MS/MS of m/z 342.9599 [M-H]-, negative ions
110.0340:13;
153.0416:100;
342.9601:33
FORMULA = C11H10BrClN4O2
PRECURSOR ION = C11H9BrClN4O2-
FRAGMENTS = 153.0416 C5H5N4O2-; 110.0340 C4H4N3O-
RDBE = 8
SMILES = O=C(NCCc1n[nH]c(=O)[nH]1)c1cccc(Br)c1Cl
INSTRUMENT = Bruker timsTOF Pro 2
COLLISION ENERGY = stepped 20/40 eV
CCS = 167.3
